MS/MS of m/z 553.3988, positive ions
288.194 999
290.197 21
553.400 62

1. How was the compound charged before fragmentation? [2M+Na]+
2. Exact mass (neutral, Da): 265.2042
3. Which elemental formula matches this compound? C16H27NO2
4. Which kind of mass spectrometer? Bruker timsTOF Pro 2
5. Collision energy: 20/40/60 eV combined
6. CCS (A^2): 245.4
